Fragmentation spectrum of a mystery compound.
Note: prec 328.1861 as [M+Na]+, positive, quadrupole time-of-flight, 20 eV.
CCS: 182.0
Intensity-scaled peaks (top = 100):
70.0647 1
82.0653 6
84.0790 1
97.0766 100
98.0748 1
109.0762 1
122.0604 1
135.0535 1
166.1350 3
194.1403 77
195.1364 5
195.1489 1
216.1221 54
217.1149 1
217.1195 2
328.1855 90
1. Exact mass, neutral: 305.1964
2. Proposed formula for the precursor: C14H23N7NaO+
3. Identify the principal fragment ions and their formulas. 216.1221 C9H15N5Na+, 194.1403 C9H16N5+, 166.1350 C9H16N3+, 97.0766 C5H9N2+, 82.0653 C5H8N+
4. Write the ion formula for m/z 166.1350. C9H16N3+
5. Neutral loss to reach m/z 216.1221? C5H8N2O
6. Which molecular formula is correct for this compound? C14H23N7O
7. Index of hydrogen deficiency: 7
8. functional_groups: tertiary amine; pyrrolidine
9. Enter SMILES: CCCn1nnnc1CN1CCCC1c1noc(C(C)C)n1
